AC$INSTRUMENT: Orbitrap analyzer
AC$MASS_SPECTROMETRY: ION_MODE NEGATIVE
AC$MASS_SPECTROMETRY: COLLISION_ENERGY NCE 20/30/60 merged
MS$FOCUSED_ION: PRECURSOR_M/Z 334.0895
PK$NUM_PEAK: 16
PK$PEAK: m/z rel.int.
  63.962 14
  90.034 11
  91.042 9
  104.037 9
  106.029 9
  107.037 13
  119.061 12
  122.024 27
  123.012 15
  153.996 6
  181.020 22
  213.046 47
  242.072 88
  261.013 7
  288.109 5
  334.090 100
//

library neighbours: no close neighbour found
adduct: [M-H]-
neutral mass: 335.0973
candidate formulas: C15H17F4NOS (+0.2 ppm), C13H20ClFN3O2P (+0.6 ppm), C12H21N3O4S2 (-1.7 ppm); 41 CHNOPSFCl formulas within 5 ppm
formula: C12H21N3O4S2
fragments: 213.046 C9H11NO3S-, 181.020 C8H7NO2S-, 123.012 C3H7O3S-
smiles: CN=S(=O)(c1ccc(NS(=O)(=O)CCOC)cc1)N(C)C
name: 4-(2-methoxyethanesulfonamido)-N,N,N-trimethylbenzene-1-sulfonoimidamide
